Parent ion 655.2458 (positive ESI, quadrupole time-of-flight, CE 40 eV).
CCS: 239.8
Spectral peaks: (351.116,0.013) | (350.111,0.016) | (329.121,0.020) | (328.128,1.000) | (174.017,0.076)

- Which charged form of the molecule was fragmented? [2M+H]+
- Neutral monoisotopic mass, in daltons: 327.1195
- Which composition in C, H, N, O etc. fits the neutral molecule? C15H16F3N3O2
